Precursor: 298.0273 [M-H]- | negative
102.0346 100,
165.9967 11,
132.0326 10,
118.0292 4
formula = C14H9N3O3S
fragments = 165.9967 C7H4NO2S-; 132.0326 C7H4N2O-; 118.0292 C7H4NO-; 102.0346 C7H4N-
smiles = N#Cc1cccc(S(=O)(=O)Nc2noc3ccccc23)c1
instrument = Bruker timsTOF Pro 2
collision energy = 40 eV
ccs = 174.5
